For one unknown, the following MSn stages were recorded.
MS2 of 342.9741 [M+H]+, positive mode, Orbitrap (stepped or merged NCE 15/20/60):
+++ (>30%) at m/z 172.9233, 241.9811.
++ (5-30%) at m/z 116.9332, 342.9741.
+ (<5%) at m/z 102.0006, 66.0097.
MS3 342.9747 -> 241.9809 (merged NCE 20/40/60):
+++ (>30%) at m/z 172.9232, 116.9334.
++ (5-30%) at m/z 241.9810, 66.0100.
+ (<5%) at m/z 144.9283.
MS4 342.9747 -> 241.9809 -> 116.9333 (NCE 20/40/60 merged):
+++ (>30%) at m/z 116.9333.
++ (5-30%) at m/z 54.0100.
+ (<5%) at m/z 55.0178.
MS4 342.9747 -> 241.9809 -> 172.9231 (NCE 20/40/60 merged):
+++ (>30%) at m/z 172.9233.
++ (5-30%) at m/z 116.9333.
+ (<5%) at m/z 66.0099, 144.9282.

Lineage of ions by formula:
C12H12BrN2O3S+ -(C3H3NOS)-> C9H9BrNO2+ -(C6H7NO2)-> C3H2Br+
C12H12BrN2O3S+ -(C3H3NOS)-> C9H9BrNO2+ -(C4H7N)-> C5H2BrO2+
What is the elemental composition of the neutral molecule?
C12H11BrN2O3S
Resolved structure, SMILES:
O=C(c1ccc(Br)o1)N1CCC(Oc2nccs2)C1
